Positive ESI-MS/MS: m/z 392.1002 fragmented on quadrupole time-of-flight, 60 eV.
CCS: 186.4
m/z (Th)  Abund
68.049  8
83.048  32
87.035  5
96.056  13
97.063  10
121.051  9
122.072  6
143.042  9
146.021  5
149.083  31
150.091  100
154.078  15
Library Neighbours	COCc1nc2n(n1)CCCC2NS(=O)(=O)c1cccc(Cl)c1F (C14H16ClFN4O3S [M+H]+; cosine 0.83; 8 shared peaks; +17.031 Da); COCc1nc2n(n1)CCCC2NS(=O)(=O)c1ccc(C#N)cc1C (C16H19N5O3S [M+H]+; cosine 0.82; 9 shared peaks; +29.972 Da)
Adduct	[M+H]+
Candidate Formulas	C14H16F3N5O3S (+0.8 ppm), C19H21NO4S2 (+4.4 ppm), C13H18ClN5O7 (+8.8 ppm); 159 CHNOPSFCl formulas within 10 ppm
Formula	C14H16F3N5O3S
Fragments	121.051 C5H5N4+; 96.056 C4H6N3+; 68.049 C4H6N+
Smiles	COCc1nc2n(n1)CCCC2NS(=O)(=O)c1ccc(C(F)(F)F)nc1
